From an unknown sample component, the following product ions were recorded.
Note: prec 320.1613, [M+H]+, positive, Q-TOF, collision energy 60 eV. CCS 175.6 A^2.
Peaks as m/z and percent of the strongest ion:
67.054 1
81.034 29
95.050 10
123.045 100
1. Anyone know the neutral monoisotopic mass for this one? 319.1532
2. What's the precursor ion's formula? C16H22N3O4+
3. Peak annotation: 123.045 C7H7O2+, 95.050 C6H7O+, 81.034 C5H5O+
4. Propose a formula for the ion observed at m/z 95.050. C6H7O+
5. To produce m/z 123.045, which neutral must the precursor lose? C9H15N3O2
6. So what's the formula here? C16H21N3O4
7. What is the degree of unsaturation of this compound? 8
8. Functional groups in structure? amide; morpholine; furan
9. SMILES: Cc1cc(C(=O)N2CCOC(c3nnc(C(C)C)o3)C2)c(C)o1
